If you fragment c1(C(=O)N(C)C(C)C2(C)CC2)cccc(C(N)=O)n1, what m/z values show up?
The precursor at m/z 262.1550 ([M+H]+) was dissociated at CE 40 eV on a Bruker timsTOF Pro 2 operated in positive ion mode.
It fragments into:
92.0504 ... 100
104.0147 ... 93
133.0030 ... 9
179.0153 ... 9
Ion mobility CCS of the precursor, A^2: 158.0
